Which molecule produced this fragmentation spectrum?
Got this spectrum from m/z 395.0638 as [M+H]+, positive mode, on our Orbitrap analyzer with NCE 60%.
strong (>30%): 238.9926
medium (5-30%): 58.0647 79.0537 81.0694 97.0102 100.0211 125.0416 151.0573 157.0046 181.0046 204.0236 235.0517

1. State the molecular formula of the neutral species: C18H19ClN2O2S2
2. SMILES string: CC1(C)CC2(CC(c3cccs3)c3cc(Cl)c(O)cc3O2)NC(=S)N1
